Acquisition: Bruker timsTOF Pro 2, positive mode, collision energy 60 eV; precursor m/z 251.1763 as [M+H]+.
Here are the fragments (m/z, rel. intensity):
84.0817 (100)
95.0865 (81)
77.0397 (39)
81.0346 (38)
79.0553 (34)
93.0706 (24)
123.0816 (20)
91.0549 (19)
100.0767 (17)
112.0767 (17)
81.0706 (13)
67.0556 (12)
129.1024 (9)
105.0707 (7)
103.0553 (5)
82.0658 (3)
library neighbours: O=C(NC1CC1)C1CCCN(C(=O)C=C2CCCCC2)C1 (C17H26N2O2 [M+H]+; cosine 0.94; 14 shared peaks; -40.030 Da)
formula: C14H22N2O2
fragments: 95.0865 C7H11+; 84.0817 C5H10N+; 77.0397 C6H5+
rdbe: 5
smiles: NC(=O)C1CCCN(C(=O)C=C2CCCCC2)C1
name: 1-(2-cyclohexylideneacetyl)piperidine-3-carboxamide
